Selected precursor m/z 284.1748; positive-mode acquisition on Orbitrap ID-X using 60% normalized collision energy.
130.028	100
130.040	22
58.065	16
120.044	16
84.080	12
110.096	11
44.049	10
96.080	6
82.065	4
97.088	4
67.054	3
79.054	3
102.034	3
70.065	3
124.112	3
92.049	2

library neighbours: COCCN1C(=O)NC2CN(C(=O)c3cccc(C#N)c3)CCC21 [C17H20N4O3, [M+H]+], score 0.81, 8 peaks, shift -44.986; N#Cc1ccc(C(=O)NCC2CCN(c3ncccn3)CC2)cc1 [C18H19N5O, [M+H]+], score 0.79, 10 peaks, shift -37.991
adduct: [M+H]+
formula: C17H21N3O
fragments: 130.028 C8H4NO+; 120.044 C7H6NO+; 110.096 C7H12N+; 84.080 C5H10N+; 58.065 C3H8N+
groups: amide; tertiary amine; nitrile; benzene ring; piperidine
smiles: CN1CCCC2CN(C(=O)c3cccc(C#N)c3)CCC21
